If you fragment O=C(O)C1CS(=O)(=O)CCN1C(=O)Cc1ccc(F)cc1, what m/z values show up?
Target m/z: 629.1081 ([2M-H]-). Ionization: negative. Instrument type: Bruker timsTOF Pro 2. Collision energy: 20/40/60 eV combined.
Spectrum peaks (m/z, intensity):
|m/z|I(rel)|ion|
|:-:|:-:|:-:|
|314.050|999|C13H13FNO5S-|
|178.067|963|C10H9FNO-|
|134.028|338|C4H8NO2S-|
|109.045|244|C7H6F-|
|178.018|91|C5H8NO4S-|
CCS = 250.7
